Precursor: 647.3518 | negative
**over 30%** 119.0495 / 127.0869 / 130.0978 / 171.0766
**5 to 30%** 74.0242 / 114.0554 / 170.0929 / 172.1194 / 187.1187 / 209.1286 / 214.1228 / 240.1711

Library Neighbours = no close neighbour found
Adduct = [M-H]-
Formula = C30H48N8O8
Precursor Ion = C30H47N8O8-
Fragments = 240.1711 C12H22N3O2-, 214.1228 C14H16NO-, 209.1286 C11H17N2O2-, 114.0554 C5H8NO2-, 74.0242 C2H4NO2-
Rdbe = 11
Class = Polypeptides
Groups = carboxylic acid, amide, phenol, alcohol, primary amine, guanidine, benzene ring
Smiles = CC(C)CC(NC(=O)C(Cc1ccc(O)cc1)NC(=O)C(N)CCCN=C(N)N)C(=O)N1CCCC1C(=O)NC(C(=O)O)C(C)O
Name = proctolin
Instrument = Orbitrap ID-X
Collision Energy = NCE 60%
